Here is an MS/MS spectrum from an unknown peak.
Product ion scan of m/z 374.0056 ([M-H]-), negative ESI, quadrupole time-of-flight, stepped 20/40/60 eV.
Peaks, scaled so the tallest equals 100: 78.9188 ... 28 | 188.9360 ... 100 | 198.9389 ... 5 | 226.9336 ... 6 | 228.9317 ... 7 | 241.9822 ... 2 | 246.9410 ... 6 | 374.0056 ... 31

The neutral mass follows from [M-H]- as 374.0056 + 1.0073 = 375.0129 Da.
The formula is C14H15BrFNO5 (+3.0 ppm, RDBE 7).
Annotated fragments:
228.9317 C8H3BrFO2-, loss of C6H11NO3
188.9360 C6H3BrFO-, loss of C8H11NO4
78.9188 Br-, loss of C14H14FNO5; bromide
Fragment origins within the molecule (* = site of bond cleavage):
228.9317 *C(=O)COc1ccc(Br)cc1F
188.9360 *Oc1ccc(Br)cc1F
So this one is 2-{4-[2-(4-bromo-2-fluorophenoxy)acetyl]morpholin-2-yl}acetic acid, C14H15BrFNO5, with SMILES O=C(O)CC1CN(C(=O)COc2ccc(Br)cc2F)CCO1.
